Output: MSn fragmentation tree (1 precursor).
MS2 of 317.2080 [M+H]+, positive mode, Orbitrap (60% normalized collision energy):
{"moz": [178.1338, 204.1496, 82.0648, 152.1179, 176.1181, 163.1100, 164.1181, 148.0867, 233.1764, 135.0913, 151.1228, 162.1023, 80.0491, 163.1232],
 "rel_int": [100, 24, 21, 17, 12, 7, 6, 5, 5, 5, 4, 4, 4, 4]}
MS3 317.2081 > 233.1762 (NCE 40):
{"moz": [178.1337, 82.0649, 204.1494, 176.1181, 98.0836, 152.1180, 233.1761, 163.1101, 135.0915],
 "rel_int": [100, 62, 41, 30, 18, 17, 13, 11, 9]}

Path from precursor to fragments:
C16H25N6O+ -(C3H4N2O)-> C13H21N4+
{"formula": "C16H24N6O", "smiles": "n1nc(CN2CCN(c3nc(C)nc(C)c3CC)CC2)oc1C", "name": "5-ethyl-2,4-dimethyl-6-{4-[(5-methyl-1,3,4-oxadiazol-2-yl)methyl]piperazin-1-yl}pyrimidine"}
